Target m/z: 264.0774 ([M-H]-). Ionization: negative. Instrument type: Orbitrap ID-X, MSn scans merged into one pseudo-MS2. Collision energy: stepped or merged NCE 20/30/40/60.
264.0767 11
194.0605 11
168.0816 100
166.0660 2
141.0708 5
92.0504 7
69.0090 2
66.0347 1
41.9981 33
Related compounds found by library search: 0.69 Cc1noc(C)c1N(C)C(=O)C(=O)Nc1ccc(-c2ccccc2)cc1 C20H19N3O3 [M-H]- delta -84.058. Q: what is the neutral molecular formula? C15H11N3O2. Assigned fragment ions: 194.0605 C13H8NO-; 168.0816 C12H10N-; 92.0504 C6H6N-; 41.9981 CNO-. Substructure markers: 41.9981 = cyanate. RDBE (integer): 12. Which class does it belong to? Benzene and substituted derivatives / Biphenyls and derivatives. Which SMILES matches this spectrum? N#CC(=NO)C(=O)Nc1ccc(-c2ccccc2)cc1. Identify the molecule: DHODH-IN-11.
